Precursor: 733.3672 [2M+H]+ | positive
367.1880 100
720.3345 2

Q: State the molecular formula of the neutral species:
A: C19H22N6O2
Q: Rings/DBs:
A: 12
Q: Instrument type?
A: Bruker timsTOF Pro 2
Q: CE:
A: 20 eV
Q: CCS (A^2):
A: 205.9
